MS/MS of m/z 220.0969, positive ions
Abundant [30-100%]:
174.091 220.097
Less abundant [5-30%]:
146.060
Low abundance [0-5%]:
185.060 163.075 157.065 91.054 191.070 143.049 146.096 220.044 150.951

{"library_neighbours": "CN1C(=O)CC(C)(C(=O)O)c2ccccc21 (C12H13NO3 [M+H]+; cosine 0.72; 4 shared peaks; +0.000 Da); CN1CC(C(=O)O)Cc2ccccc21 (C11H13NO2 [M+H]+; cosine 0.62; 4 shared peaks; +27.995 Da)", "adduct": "[M+H]+", "formula": "C12H13NO3", "smiles": "C1NC(=O)CCC1(C(=O)O)c1ccccc1", "name": "6-oxo-3-phenylpiperidine-3-carboxylic acid", "instrument": "Orbitrap ID-X", "collision_energy": "NCE 20"}
